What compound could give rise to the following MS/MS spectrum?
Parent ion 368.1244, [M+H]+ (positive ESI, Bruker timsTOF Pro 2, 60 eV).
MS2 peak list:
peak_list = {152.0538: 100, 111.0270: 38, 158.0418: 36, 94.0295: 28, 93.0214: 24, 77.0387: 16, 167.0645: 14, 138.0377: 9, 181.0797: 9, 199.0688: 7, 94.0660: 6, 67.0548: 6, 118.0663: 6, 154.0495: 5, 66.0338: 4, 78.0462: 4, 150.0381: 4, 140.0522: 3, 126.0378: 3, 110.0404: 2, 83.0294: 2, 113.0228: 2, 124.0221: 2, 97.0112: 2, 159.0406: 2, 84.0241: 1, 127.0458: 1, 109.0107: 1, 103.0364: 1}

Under [M+H]+, neutral M equals 368.1244 - 1.0073 = 367.1171 Da.
formula_candidates=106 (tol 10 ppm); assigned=C17H19F2N3O2S; error=+1.4 ppm; rdbe=9
Main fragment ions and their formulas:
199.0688 C9H9F2N2O+, loss of C8H11NOS
181.0797 C9H13N2S+, loss of C8H7F2NO2
158.0418 C7H6F2NO+, loss of C10H14N2OS
138.0377 C7H8NS+, loss of C10H12F2N2O2
93.0214 C5H3NO+, loss of C12H17F2N2OS
67.0548 C5H7+, loss of C12H13F2N3O2S
66.0338 C4H4N+, loss of C13H16F2N2O2S
Record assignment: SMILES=Cc1nc2c(s1)C(N(C)C(=O)c1cccc(OCC(F)F)n1)CCC2; formula=C17H19F2N3O2S
